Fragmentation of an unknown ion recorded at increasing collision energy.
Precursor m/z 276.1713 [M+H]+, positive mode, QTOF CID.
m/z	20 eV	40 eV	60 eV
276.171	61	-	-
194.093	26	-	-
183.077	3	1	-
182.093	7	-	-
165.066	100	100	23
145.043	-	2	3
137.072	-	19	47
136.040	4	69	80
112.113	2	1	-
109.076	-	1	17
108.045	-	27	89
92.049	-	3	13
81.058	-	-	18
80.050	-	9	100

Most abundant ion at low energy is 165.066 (C8H9N2O2+); at high energy it is 80.050 (C5H6N+).
{"formula": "C15H21N3O2", "smiles": "C=CC1CCN(C(=O)c2c(C)c(C)nn(C)c2=O)CC1"}
